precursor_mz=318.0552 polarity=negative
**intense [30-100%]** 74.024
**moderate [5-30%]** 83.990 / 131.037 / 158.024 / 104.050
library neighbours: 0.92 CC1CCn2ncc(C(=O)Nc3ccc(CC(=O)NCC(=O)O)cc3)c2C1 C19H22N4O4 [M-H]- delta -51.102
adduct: [M-H]-
candidate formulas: C14H13N3O4S (-0.6 ppm), C11H11F6NO3 (-5.8 ppm), C10H9N9O2S (+7.8 ppm); 73 CHNOPSFCl formulas within 10 ppm
formula: C14H13N3O4S
precursor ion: C14H12N3O4S-
diagnostic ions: 74.024 = glycinate
smiles: O=C(O)CNC(=O)Cc1ccc(NC(=O)c2cscn2)cc1
instrument: Bruker timsTOF Pro 2
collision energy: 60 eV
ccs: 204.3
